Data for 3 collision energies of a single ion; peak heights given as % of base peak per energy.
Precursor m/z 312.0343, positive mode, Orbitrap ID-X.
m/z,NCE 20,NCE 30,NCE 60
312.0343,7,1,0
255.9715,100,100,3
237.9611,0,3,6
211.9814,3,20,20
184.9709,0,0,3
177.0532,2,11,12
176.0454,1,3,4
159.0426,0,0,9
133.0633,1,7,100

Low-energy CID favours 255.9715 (C8H7BrN3O2+), whereas high-energy CID favours 133.0633 (C7H7N3+).
ADDUCT	[M+H]+
FRAGMENTS	255.9715 C8H7BrN3O2+, 211.9814 C7H7BrN3+, 177.0532 C8H7N3O2+, 133.0633 C7H7N3+
FORMULA	C12H14BrN3O2
SMILES	CC(C)(C)OC(=O)Nc1cc2cn[nH]c2cc1Br
